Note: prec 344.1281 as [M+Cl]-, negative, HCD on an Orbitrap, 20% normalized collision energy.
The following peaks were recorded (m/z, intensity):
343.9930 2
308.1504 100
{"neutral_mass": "309.1590", "formula": "C17H19N5O", "fragments": "308.1504 C17H18N5O-", "neutral_losses": "ClH (hydrogen chloride) to 308.1504", "smiles": "c1ccc(Oc2nc(NC3CCCCC3)c3[nH]cnc3n2)cc1"}
